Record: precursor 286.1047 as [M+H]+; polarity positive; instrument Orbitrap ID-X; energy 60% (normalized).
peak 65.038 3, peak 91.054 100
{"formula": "C14H14F3NO2", "precursor_ion": "C14H15F3NO2+", "smiles": "O=C(O)C12CN(Cc3ccccc3)CC1(C(F)(F)F)C2", "name": "3-Benzyl-5-(trifluoromethyl)-3-azabicyclo[3.1.0]hexane-1-carboxylic acid"}
